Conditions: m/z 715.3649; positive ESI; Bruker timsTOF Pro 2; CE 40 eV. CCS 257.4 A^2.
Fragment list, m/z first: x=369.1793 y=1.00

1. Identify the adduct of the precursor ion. [2M+Na]+
2. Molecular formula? C19H26N2O4
